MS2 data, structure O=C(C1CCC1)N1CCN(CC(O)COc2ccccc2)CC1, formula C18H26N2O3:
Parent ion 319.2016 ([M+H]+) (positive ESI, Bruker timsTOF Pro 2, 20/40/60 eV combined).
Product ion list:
99.092 ... 12
105.070 ... 5
124.076 ... 4
125.108 ... 8
133.065 ... 6
152.107 ... 6
219.150 ... 6
237.160 ... 33
276.160 ... 10
319.202 ... 100
CCS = 182.5
